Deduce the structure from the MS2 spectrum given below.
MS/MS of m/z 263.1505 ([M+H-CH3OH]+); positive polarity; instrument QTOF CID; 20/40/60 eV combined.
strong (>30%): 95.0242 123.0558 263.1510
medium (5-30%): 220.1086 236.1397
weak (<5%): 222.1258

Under [M+H-CH3OH]+, neutral M equals 263.1505 + 31.0189 = 294.1694 Da.
Formula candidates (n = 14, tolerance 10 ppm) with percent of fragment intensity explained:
C14H22N4O3 +0.8 ppm, 99%
C11H23FN4O4 -3.0 ppm, 1%
C9H23ClN8O +3.8 ppm, 99%
C8H23N8O2P +4.4 ppm, 99%
Coverage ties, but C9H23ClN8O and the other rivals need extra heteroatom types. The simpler C14H22N4O3 is right (+0.8 ppm; RDBE 6).
Explaining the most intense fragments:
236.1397 C12H18N3O2+, loss of hydrogen cyanide (CHN)
220.1086 C11H14N3O2+, loss of C2H5N
123.0558 C6H7N2O+, loss of C7H12N2O
95.0242 C4H3N2O+, loss of C9H16N2O
Substructures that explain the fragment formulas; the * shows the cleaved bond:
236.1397 *C1(COC)CCCN1C(=O)c1cnn(CC)c1
123.0558 *C(=O)c1cnn(CC)c1
95.0242 *C(=O)c1cnn(*)c1
Conclusion: 1-(1-ethyl-1H-pyrazole-4-carbonyl)-2-(methoxymethyl)-N-methylpyrrolidine-2-carboxamide, C14H22N4O3, C1(COC)(C(=O)NC)CCCN1C(=O)c1cnn(CC)c1.
